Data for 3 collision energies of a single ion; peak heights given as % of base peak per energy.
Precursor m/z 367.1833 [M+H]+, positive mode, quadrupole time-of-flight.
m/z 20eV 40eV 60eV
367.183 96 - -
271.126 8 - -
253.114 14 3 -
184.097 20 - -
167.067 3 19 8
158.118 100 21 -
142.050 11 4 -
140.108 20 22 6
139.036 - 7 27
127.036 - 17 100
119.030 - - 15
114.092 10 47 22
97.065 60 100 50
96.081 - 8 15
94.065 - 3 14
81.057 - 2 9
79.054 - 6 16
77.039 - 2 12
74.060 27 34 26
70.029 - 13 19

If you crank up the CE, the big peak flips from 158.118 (C8H16NO2+) to 127.036 (C7H5F2+).
{"formula": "C19H24F2N2O3", "smiles": "CC1OCCC12CN(C(=O)NCC1(c3ccc(F)cc3F)CC1)CCO2"}
